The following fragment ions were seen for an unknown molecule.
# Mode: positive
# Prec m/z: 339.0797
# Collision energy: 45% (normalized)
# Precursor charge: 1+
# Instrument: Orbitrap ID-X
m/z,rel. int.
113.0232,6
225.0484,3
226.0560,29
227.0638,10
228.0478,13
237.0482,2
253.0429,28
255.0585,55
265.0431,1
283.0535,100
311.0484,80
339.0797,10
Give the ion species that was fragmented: [M+H]+
What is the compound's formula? C18H14N2O3S
Output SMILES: O=C(Nc1ccc(-c2nc3ccccc3s2)cc1)C1=COCCO1
